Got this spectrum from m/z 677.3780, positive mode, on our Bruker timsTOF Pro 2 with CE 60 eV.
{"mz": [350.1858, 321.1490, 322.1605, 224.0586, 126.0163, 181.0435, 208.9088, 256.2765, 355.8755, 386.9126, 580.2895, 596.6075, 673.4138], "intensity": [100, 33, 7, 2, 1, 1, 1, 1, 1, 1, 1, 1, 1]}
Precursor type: [2M+Na]+. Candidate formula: C19H25N3O2. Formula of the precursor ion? C38H50N6NaO4+.
